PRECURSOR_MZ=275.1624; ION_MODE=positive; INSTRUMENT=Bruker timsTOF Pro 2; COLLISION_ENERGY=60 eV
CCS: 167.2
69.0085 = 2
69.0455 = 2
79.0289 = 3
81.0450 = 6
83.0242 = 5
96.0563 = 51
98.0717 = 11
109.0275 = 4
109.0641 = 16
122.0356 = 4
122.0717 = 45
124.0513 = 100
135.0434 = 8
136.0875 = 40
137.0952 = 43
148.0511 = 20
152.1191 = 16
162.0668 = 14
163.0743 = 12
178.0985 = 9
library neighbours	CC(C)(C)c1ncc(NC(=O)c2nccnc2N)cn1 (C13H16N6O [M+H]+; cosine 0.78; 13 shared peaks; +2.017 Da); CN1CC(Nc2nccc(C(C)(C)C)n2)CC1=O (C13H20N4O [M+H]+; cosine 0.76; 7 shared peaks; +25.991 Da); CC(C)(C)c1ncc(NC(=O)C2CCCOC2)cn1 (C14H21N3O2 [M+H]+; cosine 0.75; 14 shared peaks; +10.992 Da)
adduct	[M+H]+
neutral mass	274.1542
formula	C13H18N6O
fragments	136.0875 C7H10N3+, 124.0513 C5H6N3O+, 96.0563 C4H6N3+
groups	urea; pyrazole
smiles	c1(C(C)(C)C)ccc(NC(=O)Nc2ccn(C)n2)nn1
